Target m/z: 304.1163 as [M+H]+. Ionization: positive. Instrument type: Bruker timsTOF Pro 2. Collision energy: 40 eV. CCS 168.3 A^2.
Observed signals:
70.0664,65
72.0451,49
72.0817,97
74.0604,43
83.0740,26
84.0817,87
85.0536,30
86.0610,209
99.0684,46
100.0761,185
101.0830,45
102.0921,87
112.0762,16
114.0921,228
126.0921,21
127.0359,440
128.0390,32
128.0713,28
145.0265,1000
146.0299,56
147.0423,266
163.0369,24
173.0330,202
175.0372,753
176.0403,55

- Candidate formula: C14H16F3NO3
- Write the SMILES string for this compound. O=C(COc1cccc(C(F)(F)F)c1)N1CCCOCC1
